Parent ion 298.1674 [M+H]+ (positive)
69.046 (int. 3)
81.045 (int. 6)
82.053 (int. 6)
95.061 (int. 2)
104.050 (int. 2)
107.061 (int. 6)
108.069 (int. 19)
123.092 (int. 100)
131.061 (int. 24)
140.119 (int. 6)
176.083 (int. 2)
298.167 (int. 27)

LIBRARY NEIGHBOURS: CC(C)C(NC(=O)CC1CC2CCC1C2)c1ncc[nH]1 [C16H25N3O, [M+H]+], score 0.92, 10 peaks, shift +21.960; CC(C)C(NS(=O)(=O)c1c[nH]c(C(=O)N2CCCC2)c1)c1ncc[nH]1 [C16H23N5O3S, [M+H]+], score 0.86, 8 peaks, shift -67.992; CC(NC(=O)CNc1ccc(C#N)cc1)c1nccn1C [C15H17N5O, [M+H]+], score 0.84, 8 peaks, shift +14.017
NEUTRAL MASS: 297.1590
FORMULA: C16H19N5O
FRAGMENTS: 131.061 C8H7N2+; 123.092 C7H11N2+; 108.069 C6H8N2+
SMILES: CC(C)C(NC(=O)CNc1ccc(C#N)cc1)c1ncc[nH]1
INSTRUMENT: Bruker timsTOF Pro 2
COLLISION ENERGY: 20/40/60 eV combined
CCS: 177.1
